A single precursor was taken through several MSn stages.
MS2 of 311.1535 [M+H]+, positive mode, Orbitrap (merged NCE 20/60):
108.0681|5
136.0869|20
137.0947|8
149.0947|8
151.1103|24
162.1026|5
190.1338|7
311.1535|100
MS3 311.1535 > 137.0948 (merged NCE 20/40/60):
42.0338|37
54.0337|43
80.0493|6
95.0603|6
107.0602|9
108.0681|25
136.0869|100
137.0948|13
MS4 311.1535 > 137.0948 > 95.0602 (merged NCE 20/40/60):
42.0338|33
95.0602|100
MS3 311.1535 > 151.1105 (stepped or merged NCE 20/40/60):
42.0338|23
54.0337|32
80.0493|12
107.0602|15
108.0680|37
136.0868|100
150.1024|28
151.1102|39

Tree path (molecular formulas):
C14H23N4O2S+ -(C7H12NO2S)-> C7H11N3+ -(C2H4N)-> C5H7N2+
C14H23N4O2S+ -(C6H10NO2S)-> C8H13N3+
Molecular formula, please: C14H22N4O2S. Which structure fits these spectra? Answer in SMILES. N(C1CCCN(c2cc(C)nc(C)n2)C1)S(=O)(=O)C1CC1.
